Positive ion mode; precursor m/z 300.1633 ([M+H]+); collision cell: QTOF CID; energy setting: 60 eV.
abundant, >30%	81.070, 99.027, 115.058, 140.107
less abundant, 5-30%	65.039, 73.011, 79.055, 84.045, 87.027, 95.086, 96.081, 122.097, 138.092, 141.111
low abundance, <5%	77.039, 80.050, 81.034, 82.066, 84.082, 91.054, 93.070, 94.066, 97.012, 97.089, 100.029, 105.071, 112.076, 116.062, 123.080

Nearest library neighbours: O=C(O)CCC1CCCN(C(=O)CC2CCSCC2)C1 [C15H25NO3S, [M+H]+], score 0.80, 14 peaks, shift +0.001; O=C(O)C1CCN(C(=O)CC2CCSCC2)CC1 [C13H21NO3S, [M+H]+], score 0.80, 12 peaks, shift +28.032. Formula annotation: C15H25NO3S. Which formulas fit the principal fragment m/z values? 140.107 C8H14NO+; 115.058 C6H11S+; 99.027 C5H7S+. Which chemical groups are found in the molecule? carboxylic acid; amide; thioether; piperidine. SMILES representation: C1CCCC(CCC(=O)O)N1C(=O)CC1CCSCC1.
